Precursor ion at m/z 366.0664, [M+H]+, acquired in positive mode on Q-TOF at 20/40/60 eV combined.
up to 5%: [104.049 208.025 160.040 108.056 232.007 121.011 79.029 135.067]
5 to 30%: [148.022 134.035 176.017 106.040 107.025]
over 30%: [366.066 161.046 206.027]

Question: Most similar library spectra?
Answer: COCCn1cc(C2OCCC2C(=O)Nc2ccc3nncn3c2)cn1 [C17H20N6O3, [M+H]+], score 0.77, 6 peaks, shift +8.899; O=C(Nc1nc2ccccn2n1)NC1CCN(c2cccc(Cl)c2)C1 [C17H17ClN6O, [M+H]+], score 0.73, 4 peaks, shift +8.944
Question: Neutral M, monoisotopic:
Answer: 365.0583
Question: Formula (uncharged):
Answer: C17H11N5O3S
Question: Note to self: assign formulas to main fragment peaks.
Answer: 206.027 C10H8NO2S+, 176.017 C9H6NOS+, 161.046 C7H5N4O+, 148.022 C8H6NS+
Question: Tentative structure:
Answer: O=C(Nc1ccc2nncn2c1)c1csc(-c2ccc3c(c2)OCO3)n1
